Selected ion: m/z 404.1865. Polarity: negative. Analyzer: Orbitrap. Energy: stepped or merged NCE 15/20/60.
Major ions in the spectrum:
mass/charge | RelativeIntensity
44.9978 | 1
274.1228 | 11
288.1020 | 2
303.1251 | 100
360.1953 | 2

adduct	[M-H]-
formula	C25H27NO4
smiles	Cc1nc2ccccc2c(-c2ccc3c(c2)CCCO3)c1C(OC(C)(C)C)C(=O)O
